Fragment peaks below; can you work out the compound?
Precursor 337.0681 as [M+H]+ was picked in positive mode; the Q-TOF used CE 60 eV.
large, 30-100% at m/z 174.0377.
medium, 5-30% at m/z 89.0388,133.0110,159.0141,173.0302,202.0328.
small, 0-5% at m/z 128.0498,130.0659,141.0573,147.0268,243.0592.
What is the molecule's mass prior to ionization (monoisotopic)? 336.0602. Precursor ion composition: C15H17N2O3S2+. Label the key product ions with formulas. 202.0328 C11H8NOS+; 174.0377 C10H8NS+; 89.0388 C7H5+. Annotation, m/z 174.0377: C10H8NS+. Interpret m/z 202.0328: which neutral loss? C4H9NO2S. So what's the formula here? C15H16N2O3S2. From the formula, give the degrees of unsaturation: 9. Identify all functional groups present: amide, benzene ring, thiazole. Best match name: N-(1,1-dioxo-1lambda6-thiolan-3-yl)-3-(2-methyl-1,3-thiazol-4-yl)benzamide. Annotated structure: Cc1nc(-c2cccc(C(=O)NC3CCS(=O)(=O)C3)c2)cs1.
